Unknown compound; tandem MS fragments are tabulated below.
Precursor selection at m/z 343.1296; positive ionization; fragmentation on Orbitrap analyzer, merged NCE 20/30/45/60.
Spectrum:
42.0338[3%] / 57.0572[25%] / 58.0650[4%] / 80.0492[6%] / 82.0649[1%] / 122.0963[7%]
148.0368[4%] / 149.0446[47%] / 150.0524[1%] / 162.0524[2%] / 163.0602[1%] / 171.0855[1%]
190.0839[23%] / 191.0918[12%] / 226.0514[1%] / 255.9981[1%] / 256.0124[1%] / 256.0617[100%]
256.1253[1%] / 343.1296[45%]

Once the [M+H]+ adduct is accounted for, M = 343.1296 - 1.0073 = 342.1223 Da.
33 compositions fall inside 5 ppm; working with C13H21F3N2O3S (-0.5 ppm; RDBE 3).
Consistent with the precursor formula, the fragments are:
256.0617 C9H13F3NO2S+, loss of C4H9NO
191.0918 C9H12F3N+, loss of C4H10NO3S
190.0839 C9H11F3N+, loss of C4H11NO3S
149.0446 C6H6F3N+, loss of C7H16NO3S
80.0492 C5H6N+, loss of C8H16F3NO3S
58.0650 C3H8N+, loss of C10H14F3NO3S
57.0572 C3H7N+, loss of C10H15F3NO3S
Parts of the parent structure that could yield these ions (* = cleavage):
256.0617 *CN1CC2C(C(F)(F)F)(CCCS2(=O)=O)C1
58.0650 *NC(C)C
57.0572 *NC(C)C
Answer: C13H21F3N2O3S, CC(C)NC(=O)CN1CC2C(C(F)(F)F)(CCCS2(=O)=O)C1
Similar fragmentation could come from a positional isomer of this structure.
